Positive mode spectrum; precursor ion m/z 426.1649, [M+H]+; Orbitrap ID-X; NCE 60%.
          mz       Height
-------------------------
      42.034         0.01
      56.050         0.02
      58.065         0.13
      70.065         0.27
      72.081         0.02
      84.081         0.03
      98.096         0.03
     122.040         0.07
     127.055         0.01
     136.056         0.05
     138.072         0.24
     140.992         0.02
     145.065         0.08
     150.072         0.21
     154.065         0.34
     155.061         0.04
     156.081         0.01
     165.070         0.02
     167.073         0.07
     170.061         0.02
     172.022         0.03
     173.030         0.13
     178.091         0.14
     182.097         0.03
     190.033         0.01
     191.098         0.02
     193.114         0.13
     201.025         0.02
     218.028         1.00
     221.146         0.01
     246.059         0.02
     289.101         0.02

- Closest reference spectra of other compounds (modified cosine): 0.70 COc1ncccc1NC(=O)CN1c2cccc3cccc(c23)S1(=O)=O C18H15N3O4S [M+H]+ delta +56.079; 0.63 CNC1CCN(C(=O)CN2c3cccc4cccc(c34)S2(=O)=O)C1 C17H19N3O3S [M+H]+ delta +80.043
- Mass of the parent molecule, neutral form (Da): 425.1573
- Identify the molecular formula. C23H24FN3O2S
- Which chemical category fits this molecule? Naphthalenes / Naphthalene sulfonic acids and derivatives
- Which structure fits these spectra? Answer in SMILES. O=S1(=O)c2cccc3cccc(c23)N1CCCN1CCN(c2ccc(F)cc2)CC1
- What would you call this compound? Fananserin
